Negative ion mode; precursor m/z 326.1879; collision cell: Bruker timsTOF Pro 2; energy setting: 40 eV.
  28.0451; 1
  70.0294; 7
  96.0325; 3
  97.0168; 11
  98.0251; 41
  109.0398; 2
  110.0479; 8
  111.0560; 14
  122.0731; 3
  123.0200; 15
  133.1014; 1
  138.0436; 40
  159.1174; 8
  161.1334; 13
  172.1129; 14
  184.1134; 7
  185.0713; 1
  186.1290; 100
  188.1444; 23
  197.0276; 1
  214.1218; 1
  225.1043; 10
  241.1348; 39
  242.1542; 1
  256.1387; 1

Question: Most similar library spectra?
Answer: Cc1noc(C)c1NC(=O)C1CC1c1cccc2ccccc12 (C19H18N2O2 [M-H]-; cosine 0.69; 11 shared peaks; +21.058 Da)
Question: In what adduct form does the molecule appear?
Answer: [M-H]-
Question: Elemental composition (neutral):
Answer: C19H25N3O2
Question: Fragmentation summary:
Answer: 188.1444 C13H18N-, 186.1290 C13H16N-, 138.0436 C6H6N2O2-, 123.0200 C5H3N2O2-, 111.0560 C5H7N2O-
Question: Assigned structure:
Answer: Cc1noc(C)c1NC(=O)N1CCc2ccc(C(C)(C)C)cc2C1
Question: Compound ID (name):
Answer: 7-tert-butyl-N-(3,5-dimethyl-1,2-oxazol-4-yl)-1,2,3,4-tetrahydroisoquinoline-2-carboxamide
